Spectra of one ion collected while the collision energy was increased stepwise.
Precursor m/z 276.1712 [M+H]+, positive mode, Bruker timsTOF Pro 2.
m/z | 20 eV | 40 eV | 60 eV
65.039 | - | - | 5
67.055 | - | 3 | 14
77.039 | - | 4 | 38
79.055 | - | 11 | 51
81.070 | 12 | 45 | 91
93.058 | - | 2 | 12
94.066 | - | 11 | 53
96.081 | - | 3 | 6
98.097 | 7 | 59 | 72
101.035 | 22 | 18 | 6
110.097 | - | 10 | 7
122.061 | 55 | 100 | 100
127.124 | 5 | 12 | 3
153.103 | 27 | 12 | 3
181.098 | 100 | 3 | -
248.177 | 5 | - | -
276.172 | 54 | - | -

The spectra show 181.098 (C9H13N2O2+) as the strongest signal at low energy, with 122.061 (C7H8NO+) taking its place at high energy.
What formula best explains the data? C15H21N3O2
Annotation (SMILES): Cc1cc(C)c(C(=O)N2CC(=O)NC3CCCCC32)[nH]1
